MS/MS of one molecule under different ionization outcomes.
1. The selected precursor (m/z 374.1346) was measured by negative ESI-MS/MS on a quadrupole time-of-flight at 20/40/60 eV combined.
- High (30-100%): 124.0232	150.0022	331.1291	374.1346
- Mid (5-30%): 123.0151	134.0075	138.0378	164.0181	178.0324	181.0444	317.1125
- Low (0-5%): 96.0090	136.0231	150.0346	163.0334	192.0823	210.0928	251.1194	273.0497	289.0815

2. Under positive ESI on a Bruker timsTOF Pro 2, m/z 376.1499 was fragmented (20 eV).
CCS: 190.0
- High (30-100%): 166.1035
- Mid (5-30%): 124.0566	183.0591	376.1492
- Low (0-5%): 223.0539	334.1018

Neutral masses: 375.1419 from 374.1346 as [M-H]-, 375.1426 from 376.1499 as [M+H]+.
Formula	C19H22FN3O2S
Fragments	from the [M-H]- precursor, 331.1291 C18H20FN2OS-, 181.0444 C8H9N2OS-, 150.0022 C7H4NOS-, 124.0232 C6H6NS-, 123.0151 C6H5NS-
Smiles	CC(C)N(CC(=O)Nc1ccccc1SCC(N)=O)c1ccc(F)cc1
